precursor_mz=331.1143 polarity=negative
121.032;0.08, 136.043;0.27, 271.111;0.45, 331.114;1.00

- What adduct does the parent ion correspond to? [M-H]-
- MolecularFormula: C14H24N2O3S2
- What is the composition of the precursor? C14H23N2O3S2-
- Functional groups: tertiary amine, sulfonamide, thioether, furan
- Any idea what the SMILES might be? CC(C)CS(=O)(=O)NCC(c1ccoc1)N1CCSCC1
- MS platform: Orbitrap ID-X
- Collision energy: NCE 20
